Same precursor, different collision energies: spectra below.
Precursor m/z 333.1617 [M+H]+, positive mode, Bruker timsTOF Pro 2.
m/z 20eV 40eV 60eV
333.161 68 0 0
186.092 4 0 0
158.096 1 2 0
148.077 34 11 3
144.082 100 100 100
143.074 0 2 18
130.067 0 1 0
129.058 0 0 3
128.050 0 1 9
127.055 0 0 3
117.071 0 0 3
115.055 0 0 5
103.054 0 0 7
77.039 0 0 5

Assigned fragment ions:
148.077 C6H11FNO2+, 144.082 C7H11FNO+, 143.074 C7H10FNO+
Assigned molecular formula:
C18H21FN2O3
Structure, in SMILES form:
c1ccc2c(c1)c(CCC(=O)N1CCC(C(F)C(=O)O)C1)cn2C
Give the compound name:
2-fluoro-2-{1-[3-(1-methyl-1H-indol-3-yl)propanoyl]pyrrolidin-3-yl}acetic acid
